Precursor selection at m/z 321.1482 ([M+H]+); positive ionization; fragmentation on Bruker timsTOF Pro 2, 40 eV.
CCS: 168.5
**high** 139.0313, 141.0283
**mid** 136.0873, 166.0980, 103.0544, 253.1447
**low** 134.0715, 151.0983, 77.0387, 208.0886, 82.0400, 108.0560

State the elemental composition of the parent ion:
C16H22ClN4O+
Ion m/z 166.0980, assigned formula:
C8H12N3O+
Mass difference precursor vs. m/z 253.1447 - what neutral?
CH5ClO
What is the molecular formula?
C16H21ClN4O
Identify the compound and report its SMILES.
n12nc(COC)nc1C(NCc1ccc(C)c(Cl)c1)CCC2
Known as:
N-[(3-chloro-4-methylphenyl)methyl]-2-(methoxymethyl)-5H,6H,7H,8H-[1,2,4]triazolo[1,5-a]pyridin-8-amine
